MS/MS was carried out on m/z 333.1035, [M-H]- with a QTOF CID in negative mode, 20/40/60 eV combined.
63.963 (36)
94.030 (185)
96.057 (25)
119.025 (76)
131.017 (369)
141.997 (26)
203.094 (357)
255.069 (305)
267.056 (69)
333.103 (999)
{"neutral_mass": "334.1100", "formula": "C15H18N4O3S", "smiles": "C#CCCCS(=O)(=O)Nc1c(C)nn(C)c1Oc1cccnc1"}
